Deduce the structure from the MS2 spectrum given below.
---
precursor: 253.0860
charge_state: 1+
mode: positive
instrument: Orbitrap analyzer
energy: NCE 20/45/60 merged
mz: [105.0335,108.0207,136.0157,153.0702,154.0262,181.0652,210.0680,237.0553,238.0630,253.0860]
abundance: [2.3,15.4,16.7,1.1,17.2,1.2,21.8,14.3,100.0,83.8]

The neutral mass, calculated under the [M+H]+ assumption, is 253.0860 - 1.0073 = 252.0787 Da.
Candidates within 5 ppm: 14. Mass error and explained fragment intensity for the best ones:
C7H14FN4O3P -0.1 ppm, 90%
C16H12O3 +0.3 ppm, 91%
C6H10F2N6O3 +1.9 ppm, 91%
C11H15F3OS -3.4 ppm, 89%
Coverage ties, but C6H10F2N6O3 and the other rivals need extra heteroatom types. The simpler C16H12O3 is right (+0.3 ppm; RDBE 11).
Product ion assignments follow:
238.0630 C15H10O3+, loss of a methyl radical (CH3)
237.0553 C15H9O3+, loss of CH4
210.0680 C14H10O2+, loss of C2H3O
Candidate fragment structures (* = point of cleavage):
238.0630 *Oc1cccc2oc(-c3ccccc3)cc(=O)c12
237.0553 *Oc1cccc2oc(-c3ccccc3)cc(=O)c12
Everything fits 5-Methoxyflavone, C16H12O3, SMILES COc1cccc2oc(-c3ccccc3)cc(=O)c12.
Which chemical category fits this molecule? Flavonoids / O-methylated flavonoids
